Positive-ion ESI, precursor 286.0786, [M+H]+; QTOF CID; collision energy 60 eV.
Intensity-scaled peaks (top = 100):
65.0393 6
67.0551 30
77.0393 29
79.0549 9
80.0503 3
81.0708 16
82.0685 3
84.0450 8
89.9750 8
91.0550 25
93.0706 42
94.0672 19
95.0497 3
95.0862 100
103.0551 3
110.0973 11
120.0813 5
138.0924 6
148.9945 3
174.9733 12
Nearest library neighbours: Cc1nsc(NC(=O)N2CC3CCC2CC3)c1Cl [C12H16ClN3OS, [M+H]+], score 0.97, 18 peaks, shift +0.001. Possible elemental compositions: C12H16ClN3OS (+3.7 ppm), C11H16N3O2PS (+4.3 ppm), C7H16FN5O2S2 (-5.7 ppm), C10H12FN5O2S (+6.1 ppm); 38 CHNOPSFCl formulas within 10 ppm. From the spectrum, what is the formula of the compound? C12H16ClN3OS. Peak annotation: 95.0862 C7H11+, 93.0706 C7H9+, 67.0551 C5H7+. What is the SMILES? Cc1nsc(NC(=O)N2CC3CCCC2C3)c1Cl.
